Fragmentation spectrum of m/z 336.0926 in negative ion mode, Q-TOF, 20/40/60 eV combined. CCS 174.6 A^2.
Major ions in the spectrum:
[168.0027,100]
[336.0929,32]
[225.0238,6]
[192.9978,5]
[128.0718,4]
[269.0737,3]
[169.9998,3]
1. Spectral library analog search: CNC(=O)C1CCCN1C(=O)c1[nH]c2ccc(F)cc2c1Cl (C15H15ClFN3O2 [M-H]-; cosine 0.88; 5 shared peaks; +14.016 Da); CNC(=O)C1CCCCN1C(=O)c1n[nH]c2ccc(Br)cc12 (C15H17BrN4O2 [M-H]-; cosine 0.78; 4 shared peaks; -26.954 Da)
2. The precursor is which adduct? [M-H]-
3. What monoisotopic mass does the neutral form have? 337.0993
4. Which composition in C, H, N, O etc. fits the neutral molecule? C16H17ClFN3O2
5. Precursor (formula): C16H16ClFN3O2-
6. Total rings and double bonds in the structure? 9
7. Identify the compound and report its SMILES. CNC(=O)C1CCCCN1C(=O)c1[nH]c2ccc(F)cc2c1Cl
